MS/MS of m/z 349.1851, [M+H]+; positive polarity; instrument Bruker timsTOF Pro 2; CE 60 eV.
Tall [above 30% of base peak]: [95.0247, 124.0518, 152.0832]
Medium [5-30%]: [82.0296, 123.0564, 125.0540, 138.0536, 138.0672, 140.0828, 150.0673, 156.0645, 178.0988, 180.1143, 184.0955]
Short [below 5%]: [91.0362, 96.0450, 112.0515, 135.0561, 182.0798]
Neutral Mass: 348.1773
Precursor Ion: C15H24F3N4O2+
Formula: C15H23F3N4O2
Rdbe: 5
Smiles: C1CN(CC(C)(O)C(F)(F)F)CCN(c2nccc(OCC)n2)C1
